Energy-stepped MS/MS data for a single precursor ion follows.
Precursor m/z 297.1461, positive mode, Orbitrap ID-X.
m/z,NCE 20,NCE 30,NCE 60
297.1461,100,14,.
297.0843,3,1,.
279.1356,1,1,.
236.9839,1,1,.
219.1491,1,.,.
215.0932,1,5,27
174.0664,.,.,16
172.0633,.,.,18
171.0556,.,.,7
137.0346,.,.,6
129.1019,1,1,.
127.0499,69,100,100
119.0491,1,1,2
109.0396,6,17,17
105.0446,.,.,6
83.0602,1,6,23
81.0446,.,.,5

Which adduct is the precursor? [M+H]+
Deduce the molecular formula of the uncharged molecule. C15H16N6O
Structure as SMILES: Cc1cc(C)n(-c2ccc(NC(=O)c3cn(C)cn3)cn2)n1
